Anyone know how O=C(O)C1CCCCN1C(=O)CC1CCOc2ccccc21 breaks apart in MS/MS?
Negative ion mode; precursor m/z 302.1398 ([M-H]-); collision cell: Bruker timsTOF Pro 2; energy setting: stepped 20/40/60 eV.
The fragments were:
Strong (30-100%): m/z 128.0723 [C6H10NO2-]; 302.1394 [C17H20NO4-]
Medium (5-30%): m/z 145.0658 [C10H9O-]; 258.1503 [C16H20NO2-]
Weak (0-5%): m/z 145.0303 [C9H5O2-]; 230.1175 [C14H16NO2-]
Ion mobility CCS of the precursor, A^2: 173.9
